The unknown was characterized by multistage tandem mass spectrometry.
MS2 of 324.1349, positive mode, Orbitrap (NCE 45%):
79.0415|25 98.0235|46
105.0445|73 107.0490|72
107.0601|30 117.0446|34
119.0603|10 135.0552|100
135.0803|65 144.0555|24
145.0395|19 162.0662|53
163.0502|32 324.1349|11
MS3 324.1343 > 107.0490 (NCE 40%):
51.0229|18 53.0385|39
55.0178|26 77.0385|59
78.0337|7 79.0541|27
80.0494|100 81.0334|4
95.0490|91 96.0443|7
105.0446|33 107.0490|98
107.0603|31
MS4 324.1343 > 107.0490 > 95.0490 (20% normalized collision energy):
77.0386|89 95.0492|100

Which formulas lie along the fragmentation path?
C18H18N3O3+ -(C11H11N3O2)-> C7H7O+ -(C)-> C6H7O+
- Which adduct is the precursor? [M+H]+
- Candidate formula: C18H17N3O3
- What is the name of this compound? 2-(4-ETHOXYPHENYL)-N-[3-(PYRIDIN-3-YL)-1,2-OXAZOL-5-YL]ACETAMIDE
- Elucidated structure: c1cc(CC(=O)Nc2cc(-c3cccnc3)no2)ccc1OCC
